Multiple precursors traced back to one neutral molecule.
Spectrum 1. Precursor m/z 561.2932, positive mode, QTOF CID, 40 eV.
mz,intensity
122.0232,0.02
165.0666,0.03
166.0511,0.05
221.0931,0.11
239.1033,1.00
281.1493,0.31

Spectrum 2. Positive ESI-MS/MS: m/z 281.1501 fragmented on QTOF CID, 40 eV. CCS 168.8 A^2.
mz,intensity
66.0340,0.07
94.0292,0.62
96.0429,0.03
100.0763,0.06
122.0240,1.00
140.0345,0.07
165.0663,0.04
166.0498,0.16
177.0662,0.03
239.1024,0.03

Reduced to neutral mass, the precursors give 280.1430 from 561.2932 as [2M+H]+, 280.1428 from 281.1501 as [M+H]+.
1. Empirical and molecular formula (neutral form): C14H20N2O4
2. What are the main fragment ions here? from the [M+H]+ precursor, 166.0498 C8H8NO3+; 140.0345 C6H6NO3+; 122.0240 C6H4NO2+; 94.0292 C5H4NO+; 66.0340 C4H4N+
3. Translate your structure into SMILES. CC(C)OCC1CN(C(=O)c2cc[nH]c(=O)c2)CCO1
